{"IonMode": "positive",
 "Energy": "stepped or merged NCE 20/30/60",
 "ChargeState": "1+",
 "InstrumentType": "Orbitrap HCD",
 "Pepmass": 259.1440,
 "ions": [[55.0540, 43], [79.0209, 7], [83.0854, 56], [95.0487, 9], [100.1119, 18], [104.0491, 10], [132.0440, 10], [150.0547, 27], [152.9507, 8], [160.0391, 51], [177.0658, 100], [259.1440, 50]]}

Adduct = [M+H-H2O]+
Neutral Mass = 276.1474
Precursor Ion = C15H19N2O2+
Fragments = 177.0658 C9H9N2O2+; 160.0391 C9H6NO2+; 83.0854 C6H11+
Formula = C15H20N2O3
Rdbe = 7
Groups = amide, alcohol, benzene ring
Smiles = CC(C)(O)C(C)(C)NC(=O)Cc1noc2ccccc12
